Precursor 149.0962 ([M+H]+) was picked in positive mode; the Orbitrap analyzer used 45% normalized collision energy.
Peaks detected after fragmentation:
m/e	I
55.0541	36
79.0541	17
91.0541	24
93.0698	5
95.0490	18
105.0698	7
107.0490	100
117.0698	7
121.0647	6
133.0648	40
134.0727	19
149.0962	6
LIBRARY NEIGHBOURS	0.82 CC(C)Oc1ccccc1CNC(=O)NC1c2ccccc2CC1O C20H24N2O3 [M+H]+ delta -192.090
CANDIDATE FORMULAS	C10H12O (+0.7 ppm)
FORMULA	C10H12O
FRAGMENTS	134.0727 C9H10O+; 133.0648 C9H9O+; 121.0647 C8H9O+; 117.0698 C9H9+; 107.0490 C7H7O+; 105.0698 C8H9+; 91.0541 C7H7+; 79.0541 C6H7+
CLASS	Tropones
SMILES	c1ccc(=O)ccc1C(C)C
NAME	Nezukone
REPORTED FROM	Etlingera elatior, Alpinia zerumbet
